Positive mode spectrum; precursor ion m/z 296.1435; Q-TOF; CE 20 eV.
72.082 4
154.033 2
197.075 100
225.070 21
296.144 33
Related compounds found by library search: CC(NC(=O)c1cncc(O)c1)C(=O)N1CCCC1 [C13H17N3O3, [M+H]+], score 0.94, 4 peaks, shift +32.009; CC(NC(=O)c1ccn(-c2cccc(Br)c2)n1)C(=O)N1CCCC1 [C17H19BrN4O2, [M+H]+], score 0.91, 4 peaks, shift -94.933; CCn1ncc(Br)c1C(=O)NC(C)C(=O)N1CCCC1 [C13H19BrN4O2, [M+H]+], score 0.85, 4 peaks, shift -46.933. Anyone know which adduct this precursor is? [M+H]+. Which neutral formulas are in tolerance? C14H21N3O2S (+2.6 ppm), C12H26NO3PS (-3.0 ppm), C19H18FNO (-3.5 ppm), C6H17F4N7O2 (-6.0 ppm); 22 CHNOPSFCl formulas within 10 ppm. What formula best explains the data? C14H21N3O2S. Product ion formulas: 225.070 C10H13N2O2S+; 197.075 C9H13N2OS+; 72.082 C4H10N+. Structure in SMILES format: CC(NC(=O)c1cnc(C(C)C)s1)C(=O)N1CCCC1. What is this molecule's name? N-[(2S)-1-oxo-1-(pyrrolidin-1-yl)propan-2-yl]-2-(propan-2-yl)-1,3-thiazole-5-carboxamide.
